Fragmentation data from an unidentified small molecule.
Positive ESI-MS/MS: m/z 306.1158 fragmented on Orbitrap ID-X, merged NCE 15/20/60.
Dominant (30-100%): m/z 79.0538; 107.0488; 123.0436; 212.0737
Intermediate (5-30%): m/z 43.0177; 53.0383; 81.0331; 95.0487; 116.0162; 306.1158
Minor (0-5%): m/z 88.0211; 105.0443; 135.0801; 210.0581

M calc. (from [M+H]+): 306.1158 - 1.0073 = 305.1085 Da
We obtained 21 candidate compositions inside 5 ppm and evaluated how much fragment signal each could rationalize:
C16H19NO3S -0.1 ppm, 99%
C10H20N5O2PS +3.2 ppm, 100%
C13H20FNO4S -3.9 ppm, 99%
C9H16FN7O2S +4.9 ppm, 100%
Tie-break: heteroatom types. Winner C16H19NO3S (-0.1 ppm, RDBE 8); runner-up C10H20N5O2PS needs more element kinds.
Going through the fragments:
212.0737 C10H14NO2S+, loss of C6H6O
210.0581 C10H12NO2S+, loss of C6H8O
123.0436 C7H7O2+, loss of C9H13NOS
116.0162 C4H6NOS+, loss of C12H14O2
107.0488 C7H7O+, loss of C9H13NO2S
95.0487 C6H7O+, loss of C10H13NO2S
81.0331 C5H5O+, loss of C11H15NO2S
79.0538 C6H7+, loss of C10H13NO3S
53.0383 C4H5+, loss of C12H15NO3S
Parts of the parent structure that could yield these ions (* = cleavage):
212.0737 *C(=O)N1CCSC(c2ccco2)CC1
210.0581 *C(=O)N1CCSC(c2ccco2)CC1
123.0436 *C(=O)c1cc(C)oc1C
107.0488 *CCC(*)c1ccco1
All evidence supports C16H19NO3S with the connectivity Cc1cc(C(=O)N2CCSC(c3ccco3)CC2)c(C)o1.
Stereo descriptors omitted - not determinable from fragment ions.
